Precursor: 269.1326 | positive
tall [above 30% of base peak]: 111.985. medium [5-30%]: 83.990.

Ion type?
[M+H]+
Suggest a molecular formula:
C13H20N2O2S
Neutral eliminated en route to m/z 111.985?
C9H19NO
What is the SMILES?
CC(C)(C)C1OCCC1CNC(=O)c1cscn1
Which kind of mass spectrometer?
Bruker timsTOF Pro 2
CE:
60 eV
Collision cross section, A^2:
159.7
